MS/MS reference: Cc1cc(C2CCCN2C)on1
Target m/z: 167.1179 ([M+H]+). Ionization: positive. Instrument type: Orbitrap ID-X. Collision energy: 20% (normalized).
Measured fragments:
Peak m/z|Height|label
167.118|100|C9H15N2O+
84.081|77|C5H10N+
67.054|19|C5H7+
95.049|11|C6H7O+
82.029|11|C4H4NO+
124.076|8|C7H10NO+
108.081|8|C7H10N+
44.049|7|C2H6N+
70.065|5|C4H8N+
110.060|5|C6H8NO+
136.076|3|C8H10NO+
